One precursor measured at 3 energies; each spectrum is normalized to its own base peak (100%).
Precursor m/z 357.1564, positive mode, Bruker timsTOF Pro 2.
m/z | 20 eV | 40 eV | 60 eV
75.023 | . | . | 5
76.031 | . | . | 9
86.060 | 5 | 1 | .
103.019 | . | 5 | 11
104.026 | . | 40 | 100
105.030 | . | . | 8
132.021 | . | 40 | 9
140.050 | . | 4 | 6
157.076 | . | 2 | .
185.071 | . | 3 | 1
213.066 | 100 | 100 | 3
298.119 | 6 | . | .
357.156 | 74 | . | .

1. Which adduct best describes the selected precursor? [M+H]+
2. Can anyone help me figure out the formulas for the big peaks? 213.066 C12H9N2O2+; 103.019 C7H3O+
3. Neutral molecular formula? C18H20N4O4
4. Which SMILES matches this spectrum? C1COC(C(=O)NC)CN1C(=O)c1ccc(-c2nc(C3CC3)no2)cc1
